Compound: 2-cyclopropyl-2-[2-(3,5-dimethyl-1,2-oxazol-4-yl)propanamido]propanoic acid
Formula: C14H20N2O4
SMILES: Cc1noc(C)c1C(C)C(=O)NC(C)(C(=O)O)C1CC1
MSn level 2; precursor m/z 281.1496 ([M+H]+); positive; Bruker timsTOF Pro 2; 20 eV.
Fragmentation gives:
x=82.0657 | i=0.04 | assignment=C5H8N+
x=84.0811 | i=0.28 | assignment=C5H10N+
x=95.0498 | i=0.07 | assignment=C6H7O+
x=112.0767 | i=0.04 | assignment=C6H10NO+
x=113.0604 | i=0.15 | assignment=C6H9O2+
x=124.0762 | i=0.89 | assignment=C7H10NO+
x=130.0863 | i=0.11 | assignment=C6H12NO2+
x=152.0707 | i=0.02 | assignment=C8H10NO2+
x=169.0980 | i=0.75 | assignment=C8H13N2O2+
x=170.0818 | i=0.03 | assignment=C8H12NO3+
x=235.1447 | i=0.21 | assignment=C13H19N2O2+
x=281.1502 | i=1.00 | assignment=C14H21N2O4+
Collision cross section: 166.6
